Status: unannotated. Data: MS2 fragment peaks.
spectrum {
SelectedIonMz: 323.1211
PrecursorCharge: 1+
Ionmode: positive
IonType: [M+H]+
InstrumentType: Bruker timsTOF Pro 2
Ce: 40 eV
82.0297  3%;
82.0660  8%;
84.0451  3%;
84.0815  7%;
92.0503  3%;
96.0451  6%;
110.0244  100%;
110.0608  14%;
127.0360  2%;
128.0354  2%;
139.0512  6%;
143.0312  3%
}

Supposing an [M+H]+ ion, M works out to 323.1211 - 1.0073 = 322.1138 Da.
Mass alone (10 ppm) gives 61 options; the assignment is C16H16F2N2O3, error +2.9 ppm, RDBE 9.
Product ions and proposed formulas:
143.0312 C7H5F2O+, loss of C9H12N2O2
84.0815 C5H10N+, loss of C11H7F2NO3; tetrahydropyridinium (piperidine type)
82.0660 C5H8N+, loss of C11H9F2NO3
Q: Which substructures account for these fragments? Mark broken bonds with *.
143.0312 *C(*)Oc1ccc(F)cc1F
84.0815 *C1CCN(*)CC1
82.0660 *C1CCN(*)CC1
Identified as Cc1cc(C(=O)N2CCC(Oc3ccc(F)cc3F)CC2)no1 (molecular formula C16H16F2N2O3).
